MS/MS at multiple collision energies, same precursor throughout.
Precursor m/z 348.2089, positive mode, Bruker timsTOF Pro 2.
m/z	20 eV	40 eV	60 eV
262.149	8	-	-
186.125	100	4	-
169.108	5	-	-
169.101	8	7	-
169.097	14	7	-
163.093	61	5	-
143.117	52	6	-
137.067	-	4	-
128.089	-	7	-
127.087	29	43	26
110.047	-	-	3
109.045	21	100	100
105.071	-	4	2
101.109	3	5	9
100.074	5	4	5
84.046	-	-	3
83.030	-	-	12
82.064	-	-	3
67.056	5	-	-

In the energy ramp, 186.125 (C8H16N3O2+) starts as the base peak and 109.045 (C7H6F+) ends as it.
Adduct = [M+H]+
Fragments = 186.125 C8H16N3O2+; 169.097 C8H13N2O2+; 163.093 C11H12F+; 143.117 C7H15N2O+; 127.087 C6H11N2O+; 109.045 C7H6F+
Formula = C19H26FN3O2
Smiles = CC(=O)N1CCCN(C(=O)NC(c2ccc(F)cc2)C2CCC2)CC1
